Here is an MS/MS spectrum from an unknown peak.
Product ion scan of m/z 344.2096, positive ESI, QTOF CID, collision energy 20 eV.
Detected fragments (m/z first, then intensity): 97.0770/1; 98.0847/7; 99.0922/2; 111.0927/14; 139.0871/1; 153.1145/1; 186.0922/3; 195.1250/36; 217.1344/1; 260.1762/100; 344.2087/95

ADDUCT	[M+H]+
FORMULA	C18H25N5O2
GROUPS	amide; tertiary amine; benzene ring; piperazine
SMILES	N(C(=O)CN1CCN(Cc2noc(C)n2)CC1)c1c(C)cccc1C
